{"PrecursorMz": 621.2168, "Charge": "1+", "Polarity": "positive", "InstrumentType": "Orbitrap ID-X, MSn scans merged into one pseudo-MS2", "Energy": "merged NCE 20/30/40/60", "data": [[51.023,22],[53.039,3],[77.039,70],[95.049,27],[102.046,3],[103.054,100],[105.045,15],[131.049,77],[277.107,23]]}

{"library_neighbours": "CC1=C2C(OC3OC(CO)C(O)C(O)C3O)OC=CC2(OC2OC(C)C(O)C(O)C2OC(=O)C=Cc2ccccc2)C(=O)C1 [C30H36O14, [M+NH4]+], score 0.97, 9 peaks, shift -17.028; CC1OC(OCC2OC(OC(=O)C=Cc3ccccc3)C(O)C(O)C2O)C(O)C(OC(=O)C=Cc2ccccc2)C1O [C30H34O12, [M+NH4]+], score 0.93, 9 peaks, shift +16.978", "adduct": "[M+H]+", "formula": "C30H36O14", "fragments": "131.049 C9H7O+; 103.054 C8H7+; 77.039 C6H5+"}
